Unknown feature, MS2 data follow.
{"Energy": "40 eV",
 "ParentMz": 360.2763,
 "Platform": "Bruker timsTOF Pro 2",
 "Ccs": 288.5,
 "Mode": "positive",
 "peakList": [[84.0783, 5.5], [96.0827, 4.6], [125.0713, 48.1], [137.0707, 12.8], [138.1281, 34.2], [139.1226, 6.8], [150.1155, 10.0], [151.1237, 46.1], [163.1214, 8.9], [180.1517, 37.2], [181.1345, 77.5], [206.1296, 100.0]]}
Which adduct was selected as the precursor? [M+H]+
State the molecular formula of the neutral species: C20H33N5O
Please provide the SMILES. C=C(C)CN1CCC(NC(=O)N2CCc3c(nc(C(C)C)n3C)C2)CC1
